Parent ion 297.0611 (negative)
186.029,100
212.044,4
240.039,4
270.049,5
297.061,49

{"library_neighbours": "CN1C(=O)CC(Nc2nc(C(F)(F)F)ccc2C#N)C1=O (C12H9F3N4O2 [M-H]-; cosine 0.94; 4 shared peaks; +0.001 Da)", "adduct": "[M-H]-", "formula": "C12H9F3N4O2", "neutral_losses": "CHN (hydrogen cyanide) to 270.049", "groups": "imide; nitrile; pyridine; trifluoromethyl", "smiles": "O=C1CC(Nc2ccc(C(F)(F)F)c(C#N)n2)C(=O)N1C", "instrument": "Bruker timsTOF Pro 2", "collision_energy": "20 eV", "ccs": "159.9"}
